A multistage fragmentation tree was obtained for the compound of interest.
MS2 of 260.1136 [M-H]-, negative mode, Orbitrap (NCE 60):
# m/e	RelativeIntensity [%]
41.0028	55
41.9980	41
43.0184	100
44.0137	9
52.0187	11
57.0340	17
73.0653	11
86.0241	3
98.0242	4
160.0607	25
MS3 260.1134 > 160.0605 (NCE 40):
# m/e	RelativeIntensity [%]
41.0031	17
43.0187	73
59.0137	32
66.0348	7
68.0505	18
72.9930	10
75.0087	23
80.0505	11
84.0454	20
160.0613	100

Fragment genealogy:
C11H18NO6- -(C5H8O2)-> C6H10NO4-
{"formula": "C11H19NO6", "smiles": "CC(C)(C)OC(=O)N1CC(CO)OC(C(=O)O)C1"}
